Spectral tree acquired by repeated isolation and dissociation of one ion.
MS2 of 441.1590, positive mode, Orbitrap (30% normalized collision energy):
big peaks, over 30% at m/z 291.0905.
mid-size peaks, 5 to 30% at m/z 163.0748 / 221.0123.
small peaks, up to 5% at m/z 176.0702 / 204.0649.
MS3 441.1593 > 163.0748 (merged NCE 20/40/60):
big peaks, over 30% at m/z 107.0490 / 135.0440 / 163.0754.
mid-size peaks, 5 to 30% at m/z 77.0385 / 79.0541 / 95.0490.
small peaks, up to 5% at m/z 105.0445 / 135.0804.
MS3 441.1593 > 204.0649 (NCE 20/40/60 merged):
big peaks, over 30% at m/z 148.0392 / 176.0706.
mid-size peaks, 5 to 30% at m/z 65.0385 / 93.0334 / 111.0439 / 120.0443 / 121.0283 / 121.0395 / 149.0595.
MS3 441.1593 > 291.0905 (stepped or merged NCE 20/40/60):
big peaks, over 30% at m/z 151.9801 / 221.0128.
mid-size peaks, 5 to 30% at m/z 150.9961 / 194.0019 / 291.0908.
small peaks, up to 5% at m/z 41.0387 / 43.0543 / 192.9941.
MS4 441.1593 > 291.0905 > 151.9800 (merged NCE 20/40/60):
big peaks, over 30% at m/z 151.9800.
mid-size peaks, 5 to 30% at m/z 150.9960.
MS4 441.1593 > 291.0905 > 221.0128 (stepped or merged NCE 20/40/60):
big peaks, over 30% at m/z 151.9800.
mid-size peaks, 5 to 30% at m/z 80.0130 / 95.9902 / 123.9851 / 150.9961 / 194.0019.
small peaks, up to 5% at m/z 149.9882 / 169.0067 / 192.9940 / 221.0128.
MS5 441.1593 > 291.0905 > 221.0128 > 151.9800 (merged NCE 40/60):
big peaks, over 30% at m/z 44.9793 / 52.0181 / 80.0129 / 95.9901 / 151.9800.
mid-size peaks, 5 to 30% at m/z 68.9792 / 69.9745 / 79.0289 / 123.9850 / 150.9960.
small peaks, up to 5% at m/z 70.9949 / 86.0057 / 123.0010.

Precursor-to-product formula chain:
C22H25N4O4S+ -(C12H14N4O2S)-> C10H11O2+
C22H25N4O4S+ -(C9H10O2)-> C13H15N4O2S+ -(C5H10)-> C8H5N4O2S+
1. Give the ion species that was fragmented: [M+H]+
2. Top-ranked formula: C22H24N4O4S
3. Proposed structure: O=C(Cn1nc2n(CCC(C)C)c(=O)c3sccc3n2c1=O)c1ccc(OCC)cc1
